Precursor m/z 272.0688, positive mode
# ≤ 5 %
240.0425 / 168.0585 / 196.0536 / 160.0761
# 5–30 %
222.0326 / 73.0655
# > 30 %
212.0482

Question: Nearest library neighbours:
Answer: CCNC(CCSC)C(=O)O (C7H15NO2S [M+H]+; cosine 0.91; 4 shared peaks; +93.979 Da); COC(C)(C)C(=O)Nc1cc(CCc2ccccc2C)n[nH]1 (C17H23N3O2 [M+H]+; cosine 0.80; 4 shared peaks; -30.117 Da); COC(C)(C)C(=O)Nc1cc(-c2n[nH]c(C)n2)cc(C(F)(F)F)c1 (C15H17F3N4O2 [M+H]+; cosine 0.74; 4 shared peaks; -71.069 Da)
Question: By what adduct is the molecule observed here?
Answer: [M+H]+
Question: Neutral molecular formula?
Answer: C12H14ClNO4
Question: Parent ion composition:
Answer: C12H15ClNO4+
Question: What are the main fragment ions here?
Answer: 240.0425 C11H11ClNO3+, 222.0326 C11H9ClNO2+, 212.0482 C10H11ClNO2+, 73.0655 C4H9O+
Question: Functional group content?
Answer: carboxylic acid, amide, methoxy, benzene ring, aryl chloride
Question: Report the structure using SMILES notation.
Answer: COC(C)(C)C(=O)Nc1ccc(Cl)c(C(=O)O)c1
Question: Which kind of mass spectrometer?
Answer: Bruker timsTOF Pro 2
Question: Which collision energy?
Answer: 20 eV
Question: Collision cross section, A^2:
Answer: 163.3
